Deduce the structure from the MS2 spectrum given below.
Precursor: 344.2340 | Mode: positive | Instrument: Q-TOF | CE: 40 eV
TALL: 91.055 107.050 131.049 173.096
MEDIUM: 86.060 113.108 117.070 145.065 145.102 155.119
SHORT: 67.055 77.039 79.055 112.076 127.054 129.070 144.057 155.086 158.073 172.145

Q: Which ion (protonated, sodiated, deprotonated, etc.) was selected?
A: [M+H]+
Q: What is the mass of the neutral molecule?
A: 343.2260
Q: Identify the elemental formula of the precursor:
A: C20H30N3O2+
Q: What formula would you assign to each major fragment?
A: 173.096 C12H13O+; 155.119 C8H15N2O+; 145.102 C11H13+; 145.065 C10H9O+; 131.049 C9H7O+; 113.108 C6H13N2+; 107.050 C7H7O+; 91.055 C7H7+
Q: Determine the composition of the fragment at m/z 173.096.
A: C12H13O+
Q: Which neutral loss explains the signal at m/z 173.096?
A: C8H17N3O
Q: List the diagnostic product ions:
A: 91.055 = benzyl/tropylium
Q: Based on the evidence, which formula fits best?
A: C20H29N3O2
Q: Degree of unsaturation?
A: 8
Q: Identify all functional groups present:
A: amide; secondary amine; tertiary amine; benzene ring; piperazine
Q: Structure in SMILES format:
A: CC(=O)N1CCN(CCNC2CC3(CCC3)Oc3ccccc32)CC1
